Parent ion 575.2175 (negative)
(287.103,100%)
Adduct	[2M-H]-
Formula	C15H16N2O4
Fragments	287.103 C15H15N2O4-
Instrument	Bruker timsTOF Pro 2
Collision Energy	20 eV
